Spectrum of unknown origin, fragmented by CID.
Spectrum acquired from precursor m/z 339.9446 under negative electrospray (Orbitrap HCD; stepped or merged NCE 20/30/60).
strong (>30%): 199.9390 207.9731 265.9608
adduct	[M-H]-
formula	C12H8ClN3OS3
smiles	O=C(CSc1nc2cc(Cl)ccc2s1)Nc1nccs1
